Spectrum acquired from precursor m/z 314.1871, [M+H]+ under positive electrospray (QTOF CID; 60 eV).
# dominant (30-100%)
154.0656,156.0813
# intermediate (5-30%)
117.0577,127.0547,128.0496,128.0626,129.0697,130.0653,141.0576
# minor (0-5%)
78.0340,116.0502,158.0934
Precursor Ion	C18H24N3O2+
Formula	C18H23N3O2
Groups	amide; alcohol; tertiary amine; benzene ring; pyridine; piperidine
Smiles	c1(C)cc(CN2CCCC(O)(CC(N)=O)C2)cc2cccnc12
Name	2-{3-hydroxy-1-[(8-methylquinolin-6-yl)methyl]piperidin-3-yl}acetamide
